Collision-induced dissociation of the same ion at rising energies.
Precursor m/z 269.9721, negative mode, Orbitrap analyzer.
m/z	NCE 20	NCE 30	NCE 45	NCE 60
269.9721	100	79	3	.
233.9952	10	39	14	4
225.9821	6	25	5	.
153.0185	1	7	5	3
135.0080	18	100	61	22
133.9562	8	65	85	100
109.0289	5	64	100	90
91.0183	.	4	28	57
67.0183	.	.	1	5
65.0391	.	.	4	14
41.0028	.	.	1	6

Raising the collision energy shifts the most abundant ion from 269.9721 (C11H6Cl2NO3-) to 133.9562 (C4H2Cl2N-).
Note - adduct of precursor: [M-H]-
Assign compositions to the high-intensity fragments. 233.9952 C11H5ClNO3-, 225.9821 C10H6Cl2NO-, 135.0080 C7H3O3-, 133.9562 C4H2Cl2N-, 109.0289 C6H5O2-, 91.0183 C6H3O-, 65.0391 C5H5-
Which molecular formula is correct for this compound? C11H7Cl2NO3
Annotated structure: O=C(c1cc(Cl)c(Cl)[nH]1)c1c(O)cccc1O
Compound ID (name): Pyoluteorin
Family-level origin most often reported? Pseudomonadaceae
